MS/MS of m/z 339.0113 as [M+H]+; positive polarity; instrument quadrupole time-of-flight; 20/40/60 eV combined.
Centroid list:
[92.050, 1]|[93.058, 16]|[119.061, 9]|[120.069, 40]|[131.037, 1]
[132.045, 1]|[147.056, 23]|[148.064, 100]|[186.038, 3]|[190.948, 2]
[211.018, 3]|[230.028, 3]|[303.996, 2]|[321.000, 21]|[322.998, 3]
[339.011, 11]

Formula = C13H10N2O5S2
Smiles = O=C(O)c1cc(S(=O)(=O)Nc2cccc3c2C(=O)NC3)cs1
